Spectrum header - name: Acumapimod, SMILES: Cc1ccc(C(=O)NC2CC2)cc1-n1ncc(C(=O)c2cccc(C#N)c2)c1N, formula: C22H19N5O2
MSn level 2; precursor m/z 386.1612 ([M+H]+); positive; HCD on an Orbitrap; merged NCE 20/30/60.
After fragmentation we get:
s (over 30%): [89.0383 130.0286 171.0792 329.1039 386.1615]
m (5 to 30%): [95.0237 104.0492 120.0443 130.0397 131.0603 170.0715 198.0664 199.0743 301.1095 347.1144]
w (up to 5%): [256.0878]
